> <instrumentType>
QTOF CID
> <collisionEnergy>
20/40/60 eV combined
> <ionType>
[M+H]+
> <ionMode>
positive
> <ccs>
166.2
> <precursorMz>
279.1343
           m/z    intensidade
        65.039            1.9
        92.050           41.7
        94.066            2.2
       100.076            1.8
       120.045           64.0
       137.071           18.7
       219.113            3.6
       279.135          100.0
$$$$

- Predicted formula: C14H18N2O4
- Proposed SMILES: C1CC(CC(=O)O)(NC(=O)c2cnccc2C)CCO1
